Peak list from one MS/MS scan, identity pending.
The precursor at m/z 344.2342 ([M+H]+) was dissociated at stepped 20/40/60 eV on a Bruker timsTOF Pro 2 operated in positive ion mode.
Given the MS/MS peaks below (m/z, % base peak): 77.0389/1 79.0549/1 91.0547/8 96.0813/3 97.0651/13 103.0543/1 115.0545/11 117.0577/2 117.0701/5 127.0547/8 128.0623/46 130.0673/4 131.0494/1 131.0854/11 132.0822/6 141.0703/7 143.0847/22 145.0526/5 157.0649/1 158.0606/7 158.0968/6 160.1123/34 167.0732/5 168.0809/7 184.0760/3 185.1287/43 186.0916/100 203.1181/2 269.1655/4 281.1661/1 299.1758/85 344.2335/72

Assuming [M+H]+, subtracting the adduct gives 344.2342 - 1.0073 = 343.2269 Da for the neutral.
Candidates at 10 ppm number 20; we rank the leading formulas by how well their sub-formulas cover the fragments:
C20H29N3O2 +2.8 ppm, 92%
C10H27F2N9O2 +3.9 ppm, 55%
C11H31FN7O2P +2.4 ppm, 53%
C15H30ClN7 +5.2 ppm, 48%
Highest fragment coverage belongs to C20H29N3O2, which deviates by +2.8 ppm and has RDBE 8.
Explaining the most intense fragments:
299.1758 C18H23N2O2+, loss of dimethylamine or ethylamine (C2H7N)
186.0916 C12H12NO+, loss of C8H18N2O
185.1287 C9H17N2O2+, loss of C11H13N
160.1123 C11H14N+, loss of C9H16N2O2
143.0847 C11H11+, loss of C9H19N3O2
131.0854 C10H11+, loss of C10H19N3O2
128.0623 C10H8+, loss of C10H22N3O2
115.0545 C9H7+, loss of C11H23N3O2
97.0651 C6H9O+, loss of C14H21N3O
Product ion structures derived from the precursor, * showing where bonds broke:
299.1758 *C1(CNC(=O)N2CCC=C(c3ccccc3)C2)CCOCC1
186.0916 *C(=O)N1CCC=C(c2ccccc2)C1
185.1287 *C(=O)NCC1(N(C)C)CCOCC1
160.1123 *N1CCC=C(c2ccccc2)C1
Everything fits C1CC(CNC(=O)N2CCC=C(c3ccccc3)C2)(N(C)C)CCO1, a C20H29N3O2 molecule.
